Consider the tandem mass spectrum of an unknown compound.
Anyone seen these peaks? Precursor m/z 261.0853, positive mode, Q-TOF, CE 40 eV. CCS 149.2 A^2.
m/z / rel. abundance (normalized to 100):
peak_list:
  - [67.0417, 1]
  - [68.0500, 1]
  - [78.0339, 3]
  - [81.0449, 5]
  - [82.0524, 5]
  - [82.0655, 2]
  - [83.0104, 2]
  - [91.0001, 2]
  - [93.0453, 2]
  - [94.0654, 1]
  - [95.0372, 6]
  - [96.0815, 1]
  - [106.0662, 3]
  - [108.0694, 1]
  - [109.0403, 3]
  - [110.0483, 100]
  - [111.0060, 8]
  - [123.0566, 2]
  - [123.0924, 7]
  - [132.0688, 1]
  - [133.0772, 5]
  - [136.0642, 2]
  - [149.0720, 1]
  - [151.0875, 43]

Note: [M+H]+ assumed; M = 261.0853 - 1.0073 = 260.0780 Da.
Mass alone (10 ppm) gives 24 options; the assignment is C11H11F3N2O2, error +2.9 ppm, RDBE 6.
Taking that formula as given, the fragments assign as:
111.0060 C3H2F3O+, loss of C8H10N2O
82.0524 C4H6N2+, loss of C7H6F3O2
81.0449 C4H5N2+, loss of C7H7F3O2
Here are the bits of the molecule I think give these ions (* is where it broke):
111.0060 *C(=O)CC(F)(F)F
Result: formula C11H11F3N2O2, SMILES c12ncccc1N(C(=O)CC(F)(F)F)CC(C)O2
Spatial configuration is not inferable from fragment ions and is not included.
